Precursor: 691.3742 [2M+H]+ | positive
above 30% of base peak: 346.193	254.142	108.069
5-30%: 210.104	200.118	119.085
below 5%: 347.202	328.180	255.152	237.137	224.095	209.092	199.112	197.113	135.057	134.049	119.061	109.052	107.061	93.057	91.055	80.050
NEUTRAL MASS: 345.1841
FORMULA: C22H23N3O
SMILES: c1cccc(C(CC)C(=O)Nc2ccc(NCc3ccccn3)cc2)c1
INSTRUMENT: Bruker timsTOF Pro 2
COLLISION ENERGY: 60 eV
CCS: 272.7
